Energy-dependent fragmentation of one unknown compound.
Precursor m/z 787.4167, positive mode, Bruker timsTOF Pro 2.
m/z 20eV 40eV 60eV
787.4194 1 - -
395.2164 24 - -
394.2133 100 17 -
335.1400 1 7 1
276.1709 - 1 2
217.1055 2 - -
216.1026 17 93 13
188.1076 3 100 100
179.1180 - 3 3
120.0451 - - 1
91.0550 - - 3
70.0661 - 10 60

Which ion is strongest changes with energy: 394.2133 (C23H28N3O3+) at the low end, 188.1076 (C12H14NO+) at the high end.
1. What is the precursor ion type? [2M+H]+
2. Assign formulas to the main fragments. 394.2133 C23H28N3O3+, 216.1026 C13H14NO2+, 188.1076 C12H14NO+, 70.0661 C4H8N+
3. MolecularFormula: C23H27N3O3
4. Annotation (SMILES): CC(C)NC(=O)c1ccc(NC(=O)C2CCCN2C(=O)Cc2ccccc2)cc1
5. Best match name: 1-(2-phenylacetyl)-N-{4-[(propan-2-yl)carbamoyl]phenyl}pyrrolidine-2-carboxamide
